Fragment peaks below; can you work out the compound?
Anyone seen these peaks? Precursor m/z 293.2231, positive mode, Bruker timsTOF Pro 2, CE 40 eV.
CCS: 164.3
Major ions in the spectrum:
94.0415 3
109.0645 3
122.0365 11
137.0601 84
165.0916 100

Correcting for [M+H]+, the parent compound comes out at 293.2231 - 1.0073 = 292.2158 Da.
Formula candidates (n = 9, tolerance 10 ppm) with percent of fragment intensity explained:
C10H28N8S +0.2 ppm, 50%
C17H28N2O2 +2.6 ppm, 99%
C15H33O3P -3.1 ppm, 0%
C10H25FN8O +7.8 ppm, 2%
Preferred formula C17H28N2O2 -- +2.6 ppm, RDBE 5, strongest fragment support.
Product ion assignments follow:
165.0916 C10H13O2+, loss of C7H16N2
137.0601 C8H9O2+, loss of C9H20N2
122.0365 C7H6O2+, loss of C10H23N2
94.0415 C6H6O+, loss of C11H23N2O
Substructures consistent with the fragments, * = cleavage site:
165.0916 *Cc1ccc(OC)c(OCC)c1
122.0365 *Oc1cc(*)ccc1OC
The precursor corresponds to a C17H28N2O2 species with structure c1cc(CNCC2CCCN(C)C2)cc(OCC)c1OC.
